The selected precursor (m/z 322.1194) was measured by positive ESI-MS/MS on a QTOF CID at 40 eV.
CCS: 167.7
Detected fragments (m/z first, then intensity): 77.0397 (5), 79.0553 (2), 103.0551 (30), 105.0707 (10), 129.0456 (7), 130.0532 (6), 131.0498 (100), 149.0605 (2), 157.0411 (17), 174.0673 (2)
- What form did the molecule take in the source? [M+H]+
- Anyone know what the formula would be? C18H15N3O3
- Assign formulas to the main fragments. 157.0411 C9H5N2O+; 131.0498 C9H7O+; 130.0532 C8H6N2+; 129.0456 C8H5N2+; 105.0707 C8H9+; 103.0551 C8H7+; 77.0397 C6H5+
- Functional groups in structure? carboxylic acid; amide; benzene ring
- Proposed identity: 4-{2-[(quinoxalin-6-yl)formamido]ethyl}benzoic acid
- Structure, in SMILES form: O=C(O)c1ccc(CCNC(=O)c2ccc3nccnc3c2)cc1
